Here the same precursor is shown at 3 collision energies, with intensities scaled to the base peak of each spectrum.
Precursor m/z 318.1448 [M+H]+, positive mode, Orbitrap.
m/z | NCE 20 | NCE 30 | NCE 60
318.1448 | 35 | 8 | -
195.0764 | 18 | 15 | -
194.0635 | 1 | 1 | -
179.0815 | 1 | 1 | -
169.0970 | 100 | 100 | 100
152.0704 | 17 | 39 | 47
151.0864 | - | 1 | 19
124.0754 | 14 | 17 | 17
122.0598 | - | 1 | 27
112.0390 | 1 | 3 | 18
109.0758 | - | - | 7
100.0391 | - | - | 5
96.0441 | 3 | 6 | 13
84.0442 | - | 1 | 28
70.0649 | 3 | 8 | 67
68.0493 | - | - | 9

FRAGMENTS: 195.0764 C9H11N2O3+; 169.0970 C8H13N2O2+; 152.0704 C8H10NO2+; 151.0864 C8H11N2O+; 124.0754 C7H10NO+; 122.0598 C7H8NO+; 112.0390 C5H6NO2+; 96.0441 C5H6NO+
FORMULA: C16H19N3O4
SMILES: COc1ccc(NC(=O)N2CC(CN3C(=O)CCC3=O)C2)cc1
